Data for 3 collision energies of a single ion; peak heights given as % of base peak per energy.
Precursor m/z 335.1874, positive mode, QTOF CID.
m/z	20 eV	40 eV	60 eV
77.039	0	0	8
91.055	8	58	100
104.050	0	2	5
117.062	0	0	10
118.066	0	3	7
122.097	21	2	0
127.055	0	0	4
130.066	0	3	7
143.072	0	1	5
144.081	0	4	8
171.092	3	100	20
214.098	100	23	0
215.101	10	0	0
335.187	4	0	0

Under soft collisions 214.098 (C12H12N3O+) leads; under hard collisions 91.055 (C7H7+) leads.
ADDUCT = [M+H]+
FRAGMENTS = 214.098 C12H12N3O+; 171.092 C11H11N2+; 122.097 C8H12N+; 91.055 C7H7+
FORMULA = C20H22N4O
SMILES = N(CCc1ccn(-c2ccccc2)n1)C(=O)N(C)Cc1ccccc1
NAME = 1-benzyl-1-methyl-3-[2-(1-phenyl-1H-pyrazol-3-yl)ethyl]urea
